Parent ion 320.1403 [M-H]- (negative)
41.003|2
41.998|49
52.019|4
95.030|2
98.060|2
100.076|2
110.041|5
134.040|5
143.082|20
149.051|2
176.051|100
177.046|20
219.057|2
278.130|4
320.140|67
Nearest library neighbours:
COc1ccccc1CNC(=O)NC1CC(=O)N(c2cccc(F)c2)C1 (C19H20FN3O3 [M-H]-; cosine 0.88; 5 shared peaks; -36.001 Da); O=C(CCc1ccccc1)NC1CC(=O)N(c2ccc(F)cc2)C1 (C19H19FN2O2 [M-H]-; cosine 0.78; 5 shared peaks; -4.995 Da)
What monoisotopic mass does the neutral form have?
321.1489
Which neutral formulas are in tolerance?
C11H21ClFN7O (-1.4 ppm), C12H24F4NO2P (-1.6 ppm), C14H19F4N3O (+3.6 ppm), C16H20FN3O3 (-4.0 ppm); 18 CHNOPSFCl formulas within 5 ppm
Anyone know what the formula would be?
C16H20FN3O3
Marker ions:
41.998 = cyanate
Connectivity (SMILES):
O=C(NC1CC(=O)N(c2cccc(F)c2)C1)N1CCC(O)CC1
Instrument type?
Orbitrap ID-X
Collision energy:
stepped or merged NCE 20/30/60
